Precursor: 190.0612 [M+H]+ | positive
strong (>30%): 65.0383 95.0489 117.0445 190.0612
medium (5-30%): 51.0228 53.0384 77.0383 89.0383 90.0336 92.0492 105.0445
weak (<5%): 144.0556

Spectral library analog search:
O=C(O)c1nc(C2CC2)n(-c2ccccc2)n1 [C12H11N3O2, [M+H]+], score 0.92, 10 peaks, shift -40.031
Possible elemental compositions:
C9H7N3O2 (+0.5 ppm), C6H11ClF3N (+3.8 ppm), C4H10F3N3S (-4.4 ppm)
What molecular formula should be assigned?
C9H7N3O2
Compound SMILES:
O=C(O)c1ncn(-c2ccccc2)n1
Instrument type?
Orbitrap ID-X
CE:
60% (normalized)
